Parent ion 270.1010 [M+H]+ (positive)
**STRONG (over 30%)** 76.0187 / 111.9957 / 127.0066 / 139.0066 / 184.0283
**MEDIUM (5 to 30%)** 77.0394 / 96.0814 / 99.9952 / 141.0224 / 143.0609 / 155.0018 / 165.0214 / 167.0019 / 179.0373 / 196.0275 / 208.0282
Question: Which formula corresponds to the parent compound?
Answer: C12H16ClN3O2
Question: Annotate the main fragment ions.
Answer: 184.0283 C7H7ClN3O+; 167.0019 C7H4ClN2O+; 155.0018 C6H4ClN2O+; 139.0066 C6H4ClN2+; 127.0066 C5H4ClN2+; 111.9957 C5H3ClN+; 96.0814 C6H10N+; 76.0187 C5H2N+
Question: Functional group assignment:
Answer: amide; alcohol; pyridine; pyrrolidine; aryl chloride
Question: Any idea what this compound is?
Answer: 5-chloro-6-[(2R)-2-(1-hydroxyethyl)pyrrolidin-1-yl]pyridine-3-carboxamide
Question: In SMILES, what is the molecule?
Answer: CC(O)C1CCCN1c1ncc(C(N)=O)cc1Cl
Question: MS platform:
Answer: Bruker timsTOF Pro 2
Question: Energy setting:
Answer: 60 eV
Question: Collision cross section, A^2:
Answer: 158.8
